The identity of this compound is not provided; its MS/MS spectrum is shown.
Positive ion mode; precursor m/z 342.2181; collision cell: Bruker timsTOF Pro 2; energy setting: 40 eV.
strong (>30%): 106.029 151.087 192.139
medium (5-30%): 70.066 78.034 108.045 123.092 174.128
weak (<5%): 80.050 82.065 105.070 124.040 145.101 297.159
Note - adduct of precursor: [M+H]+. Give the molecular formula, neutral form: C20H27N3O2. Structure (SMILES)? CN(C)C(=O)c1ccc(CN2CCC(c3ccccc3)C(CO)C2)[nH]1.
